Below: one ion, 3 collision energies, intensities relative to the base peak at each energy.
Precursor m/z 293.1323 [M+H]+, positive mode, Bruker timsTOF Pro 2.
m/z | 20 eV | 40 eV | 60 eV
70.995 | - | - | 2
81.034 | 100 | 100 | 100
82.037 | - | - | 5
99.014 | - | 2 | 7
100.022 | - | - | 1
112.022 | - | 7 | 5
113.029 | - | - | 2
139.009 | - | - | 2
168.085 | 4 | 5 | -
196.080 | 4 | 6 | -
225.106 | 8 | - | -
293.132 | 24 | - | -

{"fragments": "81.034 C5H5O+", "formula": "C15H20N2O2S", "smiles": "CC(C)CCc1csc(CC(=O)NCc2ccco2)n1"}
